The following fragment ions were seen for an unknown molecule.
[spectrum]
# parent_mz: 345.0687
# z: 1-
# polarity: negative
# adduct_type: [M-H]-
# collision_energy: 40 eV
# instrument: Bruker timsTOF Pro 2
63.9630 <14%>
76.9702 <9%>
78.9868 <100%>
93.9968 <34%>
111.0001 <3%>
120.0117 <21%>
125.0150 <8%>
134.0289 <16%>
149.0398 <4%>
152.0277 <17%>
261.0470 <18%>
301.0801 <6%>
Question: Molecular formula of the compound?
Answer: C14H19ClN2O4S
Question: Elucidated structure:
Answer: CC1CN(Cc2c(Cl)cccc2C(=O)O)CCN1S(C)(=O)=O
